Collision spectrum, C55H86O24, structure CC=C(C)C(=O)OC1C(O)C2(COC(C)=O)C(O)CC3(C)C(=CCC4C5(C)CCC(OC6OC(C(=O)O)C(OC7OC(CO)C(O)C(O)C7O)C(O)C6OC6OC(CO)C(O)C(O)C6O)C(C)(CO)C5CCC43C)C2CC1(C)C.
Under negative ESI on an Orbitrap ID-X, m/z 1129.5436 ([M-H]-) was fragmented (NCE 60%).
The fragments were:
productMz 59.0132 | int 41; productMz 68.9976 | int 14; productMz 71.0132 | int 100; productMz 73.0287 | int 7; productMz 83.0131 | int 9; productMz 85.0288 | int 78; productMz 89.0237 | int 35; productMz 95.0132 | int 38; productMz 99.0445 | int 64; productMz 101.0237 | int 34; productMz 113.0238 | int 37; productMz 119.0343 | int 8
